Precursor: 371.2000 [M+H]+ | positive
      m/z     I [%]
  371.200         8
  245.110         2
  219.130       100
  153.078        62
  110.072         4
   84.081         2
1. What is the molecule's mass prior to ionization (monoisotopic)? 370.1917
2. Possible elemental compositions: C26H26O2 (-1.5 ppm), C19H23FN6O (+2.7 ppm), C23H27FO3 (-4.6 ppm), C21H26N2O4 (+9.4 ppm), C19H28F2N2OS (+9.9 ppm); 58 CHNOPSFCl formulas within 10 ppm
3. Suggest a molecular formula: C19H23FN6O
4. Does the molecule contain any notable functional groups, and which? urea; benzene ring; indole; piperidine; aryl fluoride
5. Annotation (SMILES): CCn1ncnc1CNC(=O)N1CCC(c2c[nH]c3ccc(F)cc23)CC1
6. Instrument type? Bruker timsTOF Pro 2
7. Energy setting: 20 eV
8. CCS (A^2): 188.7
